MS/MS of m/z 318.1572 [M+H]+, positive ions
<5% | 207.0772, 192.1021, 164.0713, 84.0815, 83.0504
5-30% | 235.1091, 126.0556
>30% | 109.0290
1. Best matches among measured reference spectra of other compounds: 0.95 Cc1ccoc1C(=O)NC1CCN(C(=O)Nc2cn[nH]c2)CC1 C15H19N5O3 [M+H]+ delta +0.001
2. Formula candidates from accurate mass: C12H20FN5O4 (0.0 ppm), C15H19N5O3 (+3.6 ppm), C13H21F2N5S (+4.3 ppm), C12H20F5N3O (-8.6 ppm); 31 CHNOPSFCl formulas within 10 ppm
3. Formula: C15H19N5O3
4. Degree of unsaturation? 9
5. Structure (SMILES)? Cc1ccc(C(=O)NC2CCN(C(=O)Nc3cn[nH]c3)CC2)o1
6. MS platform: Bruker timsTOF Pro 2
7. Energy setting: 40 eV
8. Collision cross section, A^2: 178.0
